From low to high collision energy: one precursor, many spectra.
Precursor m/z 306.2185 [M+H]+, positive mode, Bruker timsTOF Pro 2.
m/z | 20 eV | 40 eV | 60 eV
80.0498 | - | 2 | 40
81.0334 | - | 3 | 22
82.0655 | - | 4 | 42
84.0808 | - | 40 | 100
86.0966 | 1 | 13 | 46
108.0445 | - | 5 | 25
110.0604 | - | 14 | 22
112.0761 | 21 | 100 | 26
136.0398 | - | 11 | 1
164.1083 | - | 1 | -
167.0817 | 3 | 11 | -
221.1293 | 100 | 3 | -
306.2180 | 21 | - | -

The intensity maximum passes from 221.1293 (C12H17N2O2+) at low energy to 84.0808 (C5H10N+) at high energy.
What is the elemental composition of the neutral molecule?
C17H27N3O2
What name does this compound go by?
3-cyclobutyl-1-[2-(furan-2-yl)-2-(piperidin-1-yl)ethyl]-3-methylurea
What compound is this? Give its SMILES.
CN(C(=O)NCC(c1ccco1)N1CCCCC1)C1CCC1
